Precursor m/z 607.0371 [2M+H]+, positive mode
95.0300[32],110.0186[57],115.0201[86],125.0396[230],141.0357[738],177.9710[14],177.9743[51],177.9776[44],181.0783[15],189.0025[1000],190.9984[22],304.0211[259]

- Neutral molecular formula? C10H10FN3O3S2
- Note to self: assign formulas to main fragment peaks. 177.9743 C3H4N3O2S2+, 125.0396 C7H6FO+
- Deduced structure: S(=O)(=O)(Nc1nnc(C)s1)c1ccc(OC)cc1F
- MS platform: Bruker timsTOF Pro 2
- Energy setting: 60 eV
- Collision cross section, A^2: 225.2
